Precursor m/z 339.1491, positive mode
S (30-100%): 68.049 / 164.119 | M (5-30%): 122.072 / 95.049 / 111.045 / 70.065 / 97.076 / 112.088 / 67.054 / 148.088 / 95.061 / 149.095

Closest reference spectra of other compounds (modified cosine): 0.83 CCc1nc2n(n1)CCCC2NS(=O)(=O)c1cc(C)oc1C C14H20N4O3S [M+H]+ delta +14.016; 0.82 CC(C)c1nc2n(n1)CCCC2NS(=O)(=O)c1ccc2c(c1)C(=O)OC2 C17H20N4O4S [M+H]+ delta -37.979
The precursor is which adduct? [M+H]+
Give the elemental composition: C15H22N4O3S
What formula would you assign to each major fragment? 164.119 C9H14N3+, 148.088 C8H10N3+, 122.072 C6H8N3+, 112.088 C5H10N3+, 95.049 C6H7O+, 70.065 C4H8N+, 68.049 C4H6N+, 67.054 C5H7+
Putative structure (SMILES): Cc1cc(S(=O)(=O)NC2CCCn3nc(C(C)C)nc32)c(C)o1
Instrument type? Bruker timsTOF Pro 2
Collision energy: 60 eV
Collision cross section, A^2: 180.3
